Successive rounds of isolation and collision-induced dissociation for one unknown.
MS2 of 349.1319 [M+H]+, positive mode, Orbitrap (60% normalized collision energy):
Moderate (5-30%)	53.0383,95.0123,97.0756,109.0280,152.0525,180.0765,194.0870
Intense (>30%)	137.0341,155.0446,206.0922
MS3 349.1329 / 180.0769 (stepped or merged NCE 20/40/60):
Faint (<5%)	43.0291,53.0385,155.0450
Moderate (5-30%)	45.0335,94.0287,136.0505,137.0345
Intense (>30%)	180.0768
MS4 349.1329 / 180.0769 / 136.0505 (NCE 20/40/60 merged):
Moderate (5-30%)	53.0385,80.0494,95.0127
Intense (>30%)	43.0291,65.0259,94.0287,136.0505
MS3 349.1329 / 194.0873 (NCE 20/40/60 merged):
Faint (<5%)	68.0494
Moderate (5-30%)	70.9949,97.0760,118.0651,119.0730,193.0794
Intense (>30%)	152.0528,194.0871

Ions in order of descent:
C16H21N4O3S+, minus C8H11NOS gives C8H10N3O2+, minus C2H4O gives C6H6N3O+
C16H21N4O3S+, minus C6H7N2O3 gives C10H14N2S+
Anyone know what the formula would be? C16H20N4O3S
Structure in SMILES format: Cn1nc(C(=O)N2CCN(CC(O)c3cccs3)CC2)ccc1=O
